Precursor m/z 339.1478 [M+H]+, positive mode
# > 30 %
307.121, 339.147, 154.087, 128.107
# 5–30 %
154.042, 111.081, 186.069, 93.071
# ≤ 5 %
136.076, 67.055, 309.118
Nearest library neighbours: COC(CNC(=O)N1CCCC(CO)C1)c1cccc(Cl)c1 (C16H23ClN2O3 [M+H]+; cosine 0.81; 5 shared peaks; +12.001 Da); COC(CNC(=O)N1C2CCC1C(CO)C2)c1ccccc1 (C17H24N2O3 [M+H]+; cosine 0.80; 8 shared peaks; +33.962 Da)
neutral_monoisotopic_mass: 338.1397
Best-fit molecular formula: C17H23ClN2O3
Molecular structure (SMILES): COC(CNC(=O)N1C2CCC1C(CO)C2)c1cccc(Cl)c1
Which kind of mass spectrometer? Bruker timsTOF Pro 2
Energy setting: 20 eV
Collision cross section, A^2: 176.5
